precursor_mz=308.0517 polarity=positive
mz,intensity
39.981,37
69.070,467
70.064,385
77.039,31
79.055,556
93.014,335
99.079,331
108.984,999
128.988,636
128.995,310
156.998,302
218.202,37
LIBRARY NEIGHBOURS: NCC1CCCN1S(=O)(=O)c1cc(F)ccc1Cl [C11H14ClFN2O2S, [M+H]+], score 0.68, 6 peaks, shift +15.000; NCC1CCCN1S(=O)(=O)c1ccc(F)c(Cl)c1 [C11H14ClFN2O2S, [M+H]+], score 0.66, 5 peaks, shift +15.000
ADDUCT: [M+H]+
CANDIDATE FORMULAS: C12H15ClFNO3S (-0.3 ppm), C14H14NO3PS (+4.0 ppm), C10H14FN3O3S2 (-5.3 ppm), C11H12F2NO5P (+7.5 ppm), C9H13N3O7S (-9.8 ppm); 72 CHNOPSFCl formulas within 10 ppm
FORMULA: C12H15ClFNO3S
FRAGMENTS: 128.988 C4H3NO2S+, 108.984 C6H2Cl+, 93.014 C6H2F+, 70.064 C4H8N+, 69.070 C5H9+
SMILES: CC(NS(=O)(=O)c1c(F)cccc1Cl)C1CCCO1
NAME: 2-chloro-6-fluoro-N-[1-(oxolan-2-yl)ethyl]benzene-1-sulfonamide
INSTRUMENT: Bruker timsTOF Pro 2
COLLISION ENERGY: 60 eV
CCS: 157.4
